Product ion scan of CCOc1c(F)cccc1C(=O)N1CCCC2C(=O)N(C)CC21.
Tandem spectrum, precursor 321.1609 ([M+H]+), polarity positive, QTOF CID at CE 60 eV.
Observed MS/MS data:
small peaks [0-5%]: 101.0391 [C8H5+]	95.0293 [C6H4F+]
mid-size peaks [5-30%]: 91.0545 [C7H7+]	109.0454 [C7H6F+]	149.0399 [C9H6FO+]
big peaks [30-100%]: 139.0195 [C7H4FO2+]	83.0295 [C5H4F+]	111.0243 [C6H4FO+]
Ion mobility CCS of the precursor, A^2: 171.5
